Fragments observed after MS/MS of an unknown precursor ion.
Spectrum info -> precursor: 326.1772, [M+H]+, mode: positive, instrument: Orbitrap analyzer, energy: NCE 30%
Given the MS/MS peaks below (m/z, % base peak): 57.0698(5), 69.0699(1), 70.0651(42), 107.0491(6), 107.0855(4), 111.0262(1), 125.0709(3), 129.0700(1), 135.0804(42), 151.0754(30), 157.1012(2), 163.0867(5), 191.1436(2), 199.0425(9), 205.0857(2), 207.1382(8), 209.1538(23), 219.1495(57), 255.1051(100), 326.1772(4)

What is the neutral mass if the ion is [M+H]+? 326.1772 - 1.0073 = 325.1699 Da.
Elemental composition C17H27NO3S (-3.8 ppm, RDBE 5), picked from 14 formulas within 5 ppm.
Interpretation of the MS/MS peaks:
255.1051 C13H19O3S+, loss of pyrrolidine (C4H9N)
199.0425 C9H11O3S+, loss of C8H17N
135.0804 C9H11O+, loss of C8H17NO2S
70.0651 C4H8N+, loss of C13H20O3S; pyrrolinium (proline/pyrrolidine immonium)
57.0698 C4H9+, loss of C13H19NO3S; butyl cation
So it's CCCCOc1ccc(S(=O)(=O)N2CCCC2)cc1C(C)C, which fits C17H27NO3S.
